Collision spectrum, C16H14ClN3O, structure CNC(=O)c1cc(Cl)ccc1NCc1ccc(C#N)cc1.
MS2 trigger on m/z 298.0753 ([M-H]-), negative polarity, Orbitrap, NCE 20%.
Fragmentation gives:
(102.035, 139) = C7H4N-;
(126.011, 22) = C6H5ClN-;
(168.022, 110) = C8H7ClNO-;
(195.033, 81) = C9H8ClN2O-;
(241.053, 418) = C14H10ClN2-;
(255.033, 36) = C14H8ClN2O-;
(267.032, 30) = C15H8ClN2O-;
(298.075, 1000) = C16H13ClN3O-
